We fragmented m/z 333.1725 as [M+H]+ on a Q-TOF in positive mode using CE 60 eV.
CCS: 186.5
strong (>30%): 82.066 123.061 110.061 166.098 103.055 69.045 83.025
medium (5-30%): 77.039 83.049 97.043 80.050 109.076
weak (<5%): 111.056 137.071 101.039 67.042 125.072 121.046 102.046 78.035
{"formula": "C17H21FN4O2", "smiles": "Cc1noc(C2CCN(CC(=O)NCc3ccc(C)c(F)c3)C2)n1"}
